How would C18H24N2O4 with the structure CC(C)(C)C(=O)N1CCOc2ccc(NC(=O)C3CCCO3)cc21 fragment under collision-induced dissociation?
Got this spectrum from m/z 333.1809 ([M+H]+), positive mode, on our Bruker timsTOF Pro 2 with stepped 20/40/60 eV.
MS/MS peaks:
low (<5%) | 121.076; 150.079
mid (5-30%) | 71.049; 151.087
high (>30%) | 235.145; 333.181
CCS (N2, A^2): 180.6
